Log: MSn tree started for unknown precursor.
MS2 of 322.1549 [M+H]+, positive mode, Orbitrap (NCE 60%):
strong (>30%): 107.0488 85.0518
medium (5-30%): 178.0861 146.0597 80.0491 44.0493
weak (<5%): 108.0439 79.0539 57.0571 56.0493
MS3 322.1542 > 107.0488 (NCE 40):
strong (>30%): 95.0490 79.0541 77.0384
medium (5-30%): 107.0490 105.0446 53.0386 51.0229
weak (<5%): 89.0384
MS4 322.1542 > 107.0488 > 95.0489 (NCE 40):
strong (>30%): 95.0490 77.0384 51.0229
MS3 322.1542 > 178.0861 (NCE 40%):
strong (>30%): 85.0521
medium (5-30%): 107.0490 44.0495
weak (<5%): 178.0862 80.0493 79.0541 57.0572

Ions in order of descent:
C19H20N3O2+ -(C12H13N3O)-> C7H7O+ -(C)-> C6H7O+
C19H20N3O2+ -(C9H8N2)-> C10H12NO2+
Formula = C19H19N3O2
Smiles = O=C(COc1ccccc1)NCCn1cc(-c2ccccc2)cn1
